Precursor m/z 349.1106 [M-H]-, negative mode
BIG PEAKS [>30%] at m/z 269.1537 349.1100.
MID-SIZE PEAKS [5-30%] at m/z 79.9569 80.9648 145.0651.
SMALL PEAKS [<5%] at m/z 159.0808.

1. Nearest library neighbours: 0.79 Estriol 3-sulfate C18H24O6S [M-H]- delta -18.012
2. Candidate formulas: C13H20ClF5N2O (-1.6 ppm), C18H22O5S (-2.6 ppm), C16H16F2N4O3 (-3.3 ppm), C16H21F3O3S (+4.4 ppm), C11H22N6O3S2 (-4.6 ppm); 48 CHNOPSFCl formulas within 5 ppm
3. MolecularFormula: C18H22O5S
4. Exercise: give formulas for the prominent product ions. 269.1537 C18H21O2-; 145.0651 C10H9O-; 80.9648 HO3S-; 79.9569 O3S-
5. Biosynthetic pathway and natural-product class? Terpenoids > Steroids > Estrane steroids
6. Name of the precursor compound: Estrone sulfate
7. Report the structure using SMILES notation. CC12CCC3c4ccc(OS(=O)(=O)O)cc4CCC3C1CCC2=O
8. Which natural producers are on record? Homo sapiens
9. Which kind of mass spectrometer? Orbitrap ID-X
10. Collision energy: NCE 20/45/60 merged
